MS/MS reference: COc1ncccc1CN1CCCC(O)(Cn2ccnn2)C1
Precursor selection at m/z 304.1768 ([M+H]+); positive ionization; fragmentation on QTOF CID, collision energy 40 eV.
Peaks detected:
92.050 999 C6H6N+
122.060 519 C7H8NO+
94.066 165 C6H8N+
96.081 30 C6H10N+
219.150 24 C13H19N2O+
